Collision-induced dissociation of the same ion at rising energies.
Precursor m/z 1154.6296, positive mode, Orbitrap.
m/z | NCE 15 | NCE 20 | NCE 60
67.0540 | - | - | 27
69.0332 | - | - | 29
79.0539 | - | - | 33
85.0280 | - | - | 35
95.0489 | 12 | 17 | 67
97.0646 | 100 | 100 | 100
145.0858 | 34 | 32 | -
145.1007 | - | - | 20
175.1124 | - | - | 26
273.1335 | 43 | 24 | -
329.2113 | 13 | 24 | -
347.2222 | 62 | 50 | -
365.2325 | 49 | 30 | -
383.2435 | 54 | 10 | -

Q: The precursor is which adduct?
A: [M+NH4]+
Q: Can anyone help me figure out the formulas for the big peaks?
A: 383.2435 C21H35O6+, 365.2325 C21H33O5+, 347.2222 C21H31O4+, 329.2113 C21H29O3+, 85.0280 C4H5O2+, 69.0332 C4H5O+, 67.0540 C5H7+
Q: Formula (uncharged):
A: C55H92O24
Q: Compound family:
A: Steroidal glycosides
Q: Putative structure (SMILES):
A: C1(OC2OC(C)C(OC3OC(CO)C(O)C(O)C3O)C(OC)C2O)C(C)OC(OC2C(C)OC(OC3C(C)OC(OC4CCC5(C)C(=CCC6(O)C5C(O)C(O)C5(C)C(C(C)O)CCC65O)C4)CC3OC)CC2OC)CC1OC
Q: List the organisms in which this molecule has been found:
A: Hoya carnosa
